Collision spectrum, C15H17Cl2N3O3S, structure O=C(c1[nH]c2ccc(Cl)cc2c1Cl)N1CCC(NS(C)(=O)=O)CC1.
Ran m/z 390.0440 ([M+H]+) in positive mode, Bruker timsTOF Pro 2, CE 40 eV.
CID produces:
strong (>30%): 84.081 [C5H10N+] 179.085 211.967 [C9H4Cl2NO+]
medium (5-30%): 183.971 [C8H4Cl2N+]
